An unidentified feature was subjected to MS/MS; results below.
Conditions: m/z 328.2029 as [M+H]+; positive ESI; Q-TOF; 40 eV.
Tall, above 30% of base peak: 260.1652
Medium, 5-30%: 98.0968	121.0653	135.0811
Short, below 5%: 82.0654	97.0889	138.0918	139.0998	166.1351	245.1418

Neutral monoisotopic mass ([M+H]+): 328.2029 - 1.0073 = 327.1956 Da
At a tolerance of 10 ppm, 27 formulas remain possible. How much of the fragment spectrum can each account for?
C12H25N9S +0.8 ppm, 100%
C19H25N3O2 +2.9 ppm, 100%
C9H23F2N9O2 +4.1 ppm, 86%
C14H26ClN7 +5.5 ppm, 100%
C12H22FN9O +7.6 ppm, 100%
On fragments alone C19H25N3O2 and C12H25N9S are a draw. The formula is C19H25N3O2 (+2.9 ppm, RDBE 9).
Fragment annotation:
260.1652 C16H22NO2+, loss of C3H4N2
245.1418 C15H19NO2+, loss of C4H7N2
135.0811 C9H11O+, loss of C10H15N3O
121.0653 C8H9O+, loss of C11H17N3O
98.0968 C6H12N+, loss of C13H14N2O2
Q: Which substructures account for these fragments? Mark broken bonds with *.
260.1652 *CC1CCCCN1C(=O)CCc1cccc(OC)c1
245.1418 *C1CCCCN1C(=O)CCc1cccc(OC)c1
135.0811 *CCc1cccc(OC)c1
121.0653 *Cc1cccc(OC)c1
Our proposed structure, COc1cccc(CCC(=O)N2CCCCC2Cn2cccn2)c1, matches the formula C19H25N3O2.
